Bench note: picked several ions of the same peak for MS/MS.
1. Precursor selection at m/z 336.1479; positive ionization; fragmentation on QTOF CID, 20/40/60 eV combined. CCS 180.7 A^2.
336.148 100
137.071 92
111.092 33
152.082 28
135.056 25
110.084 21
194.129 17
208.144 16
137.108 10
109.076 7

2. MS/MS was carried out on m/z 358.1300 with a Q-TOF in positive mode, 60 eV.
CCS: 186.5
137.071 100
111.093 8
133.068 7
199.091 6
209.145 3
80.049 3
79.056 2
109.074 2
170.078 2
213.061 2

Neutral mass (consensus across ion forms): 335.1406 from 336.1479 as [M+H]+, 335.1408 from 358.1300 as [M+Na]+
Which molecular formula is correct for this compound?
C17H22ClN3O2
Fragment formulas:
from the [M+Na]+ precursor, 137.071 C7H9N2O+, 111.093 C6H11N2+
Substance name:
N-[2-(2-chlorophenoxy)butyl]-1,3,5-trimethyl-1H-pyrazole-4-carboxamide
What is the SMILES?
CCC(CNC(=O)c1c(C)nn(C)c1C)Oc1ccccc1Cl
